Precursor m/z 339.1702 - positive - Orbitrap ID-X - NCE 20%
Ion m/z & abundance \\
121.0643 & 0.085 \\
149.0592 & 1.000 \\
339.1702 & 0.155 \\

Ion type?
[M+H]+
Formula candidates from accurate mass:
C20H22N2O3 (-0.4 ppm), C11H24FN6O3P (-0.7 ppm), C16H26F3O2P (+2.0 ppm), C14H23N6O2P (+2.7 ppm); 21 CHNOPSFCl formulas within 5 ppm
Molecular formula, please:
C20H22N2O3
List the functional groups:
amide; lactam; benzene ring
Give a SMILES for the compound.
CCOc1ccccc1C(=O)Nc1ccc(C)c(N2CCCC2=O)c1
What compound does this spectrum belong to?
2-ethoxy-N-[4-methyl-3-(2-oxopyrrolidin-1-yl)phenyl]benzamide
